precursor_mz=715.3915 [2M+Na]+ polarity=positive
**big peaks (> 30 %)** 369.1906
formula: C18H26N4O3
instrument: Bruker timsTOF Pro 2
collision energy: 20 eV
ccs: 278.3
